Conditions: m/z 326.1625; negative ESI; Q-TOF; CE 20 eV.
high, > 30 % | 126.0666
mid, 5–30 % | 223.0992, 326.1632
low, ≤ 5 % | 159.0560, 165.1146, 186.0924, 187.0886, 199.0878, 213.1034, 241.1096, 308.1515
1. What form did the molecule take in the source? [M-H]-
2. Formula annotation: C17H21N5O2
3. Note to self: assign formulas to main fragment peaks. 241.1096 C13H13N4O-, 223.0992 C13H11N4-, 165.1146 C8H13N4-, 126.0666 C5H8N3O-
4. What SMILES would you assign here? CN(C)Cc1nc(C(C)(C)NC(=O)c2cc3ccccc3[nH]2)no1
